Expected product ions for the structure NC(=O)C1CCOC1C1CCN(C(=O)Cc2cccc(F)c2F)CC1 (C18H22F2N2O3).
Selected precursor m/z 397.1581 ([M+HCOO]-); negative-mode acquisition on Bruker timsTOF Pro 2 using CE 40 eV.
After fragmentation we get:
120.0118:17, 127.0364:100 "C7H5F2-", 150.0322:19, 150.0366:61 "C8H5FNO-", 153.0155:96 "C8H3F2O-", 167.1187:28 "C9H15N2O-", 180.0779:27, 197.1213:25, 197.1279:72 "C10H17N2O2-", 258.1317:21, 270.1262:15, 311.1378:18, 331.1474:16, 351.1462:14
Ion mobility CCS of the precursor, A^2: 190.8
